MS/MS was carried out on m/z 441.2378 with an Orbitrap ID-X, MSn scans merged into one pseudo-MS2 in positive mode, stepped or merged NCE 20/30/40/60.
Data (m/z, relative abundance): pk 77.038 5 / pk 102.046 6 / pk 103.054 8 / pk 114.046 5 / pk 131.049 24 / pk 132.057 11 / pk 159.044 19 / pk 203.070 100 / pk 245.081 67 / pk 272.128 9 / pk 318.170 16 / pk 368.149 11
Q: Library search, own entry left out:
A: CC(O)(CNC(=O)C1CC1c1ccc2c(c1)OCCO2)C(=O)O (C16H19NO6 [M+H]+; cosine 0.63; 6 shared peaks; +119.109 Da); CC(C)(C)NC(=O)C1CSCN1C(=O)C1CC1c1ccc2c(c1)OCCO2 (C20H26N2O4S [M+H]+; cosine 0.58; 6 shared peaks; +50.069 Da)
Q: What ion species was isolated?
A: [M+H]+
Q: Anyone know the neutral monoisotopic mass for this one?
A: 440.2311
Q: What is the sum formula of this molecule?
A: C25H32N2O5
Q: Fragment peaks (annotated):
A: 318.170 C18H24NO4+; 245.081 C14H13O4+; 203.070 C12H11O3+; 159.044 C10H7O2+; 131.049 C9H7O+
Q: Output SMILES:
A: CCN(CC)C(=O)C1CCC(=O)N(c2ccc(OC)cc2)C1c1ccc(OC)c(OC)c1
Q: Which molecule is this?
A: 2-(3,4-dimethoxyphenyl)-N,N-diethyl-1-(4-methoxyphenyl)-6-oxopiperidine-3-carboxamide
